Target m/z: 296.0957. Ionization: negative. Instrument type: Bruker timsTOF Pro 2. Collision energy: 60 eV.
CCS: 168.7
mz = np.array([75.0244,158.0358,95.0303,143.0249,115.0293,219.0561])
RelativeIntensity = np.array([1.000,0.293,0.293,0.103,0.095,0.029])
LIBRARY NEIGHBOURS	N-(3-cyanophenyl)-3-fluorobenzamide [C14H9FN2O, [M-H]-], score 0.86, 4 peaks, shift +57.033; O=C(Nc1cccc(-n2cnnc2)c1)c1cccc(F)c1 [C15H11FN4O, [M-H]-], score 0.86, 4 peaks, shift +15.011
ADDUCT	[M-H]-
NEUTRAL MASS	297.1026
FORMULA	C15H12FN5O
SMILES	Cn1nnnc1-c1cccc(NC(=O)c2ccccc2F)c1
